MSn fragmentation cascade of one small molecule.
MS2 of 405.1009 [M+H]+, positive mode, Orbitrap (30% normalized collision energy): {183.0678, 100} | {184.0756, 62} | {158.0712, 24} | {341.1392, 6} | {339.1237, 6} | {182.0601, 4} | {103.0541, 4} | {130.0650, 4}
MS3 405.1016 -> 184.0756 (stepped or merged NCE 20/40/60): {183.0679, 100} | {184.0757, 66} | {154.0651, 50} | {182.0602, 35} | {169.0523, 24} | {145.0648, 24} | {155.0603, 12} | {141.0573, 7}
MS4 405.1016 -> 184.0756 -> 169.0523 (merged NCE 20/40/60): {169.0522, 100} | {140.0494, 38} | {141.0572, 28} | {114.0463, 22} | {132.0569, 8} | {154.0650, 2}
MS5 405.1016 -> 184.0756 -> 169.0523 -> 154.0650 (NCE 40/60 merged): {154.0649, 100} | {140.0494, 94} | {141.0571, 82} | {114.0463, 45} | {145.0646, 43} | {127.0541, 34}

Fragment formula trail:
C21H17N4O3S+ -(C9H7N3O2S)-> C12H10NO+ -(CH3)-> C11H7NO+
1. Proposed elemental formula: C21H16N4O3S
2. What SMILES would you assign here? c1ccc2c3c(ccc(S(=O)(=O)Nc4cc(-c5ccccc5)[nH]n4)c13)N(C)C2=O
